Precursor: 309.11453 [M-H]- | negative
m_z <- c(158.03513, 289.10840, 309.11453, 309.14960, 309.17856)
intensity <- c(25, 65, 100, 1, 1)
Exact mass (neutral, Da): 310.1230. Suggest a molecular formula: C17H15FN4O. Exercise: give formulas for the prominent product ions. 289.10840 C17H13N4O-. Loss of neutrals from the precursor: FH (hydrogen fluoride) to 289.10840. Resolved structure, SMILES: Cc1ccc(Cc2n[nH]c(Nc3ccccc3F)nc2=O)cc1. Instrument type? Orbitrap ID-X. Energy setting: NCE 20%.
